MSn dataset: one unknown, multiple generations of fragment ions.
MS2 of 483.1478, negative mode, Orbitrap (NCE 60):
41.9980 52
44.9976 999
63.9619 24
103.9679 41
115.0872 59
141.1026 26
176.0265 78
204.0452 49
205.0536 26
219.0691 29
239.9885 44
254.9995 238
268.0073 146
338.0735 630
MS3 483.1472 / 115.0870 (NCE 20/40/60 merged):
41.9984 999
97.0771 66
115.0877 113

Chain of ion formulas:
C21H28ClN4O5S-, minus C16H17ClN2O4S gives C5H11N2O-
Q: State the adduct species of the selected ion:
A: [M+HCOO]-
Q: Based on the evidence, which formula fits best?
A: C20H27ClN4O3S
Q: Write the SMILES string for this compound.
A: CC1=C(c2ccc(Cl)cc2)S(=O)(=O)N=C1N1CCC(NC(=O)NC(C)(C)C)CC1
Q: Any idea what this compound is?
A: 1-{1-[5-(4-CHLOROPHENYL)-4-METHYL-1,1-DIOXIDO-3-ISOTHIAZOLYL]-4-PIPERIDINYL}-3-(2-METHYL-2-PROPANYL)UREA
